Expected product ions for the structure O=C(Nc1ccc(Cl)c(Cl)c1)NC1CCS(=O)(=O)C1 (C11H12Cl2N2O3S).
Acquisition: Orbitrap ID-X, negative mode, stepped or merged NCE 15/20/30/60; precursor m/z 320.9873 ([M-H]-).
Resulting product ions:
41.9980	368	CNO-
63.9619	49	O2S-
123.9952	31
134.0276	34	C4H8NO2S-
146.9602	21
159.9718	999	C6H4Cl2N-
160.0051	33
202.9782	141	C7H5Cl2N2O-
320.9876	76	C11H11Cl2N2O3S-
